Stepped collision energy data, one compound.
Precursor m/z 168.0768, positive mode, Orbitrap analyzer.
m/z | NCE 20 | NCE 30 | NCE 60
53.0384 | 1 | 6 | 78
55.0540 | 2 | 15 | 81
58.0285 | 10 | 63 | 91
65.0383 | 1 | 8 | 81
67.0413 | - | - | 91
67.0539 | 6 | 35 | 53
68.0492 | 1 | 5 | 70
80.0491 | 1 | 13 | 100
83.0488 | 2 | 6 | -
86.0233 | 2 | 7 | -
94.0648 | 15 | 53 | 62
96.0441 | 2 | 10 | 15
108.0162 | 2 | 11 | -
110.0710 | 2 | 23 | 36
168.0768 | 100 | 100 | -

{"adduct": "[M+H]+", "fragments": "110.0710 C5H8N3+", "formula": "C7H9N3O2", "smiles": "O=C(O)Cn1cc(C2CC2)nn1"}
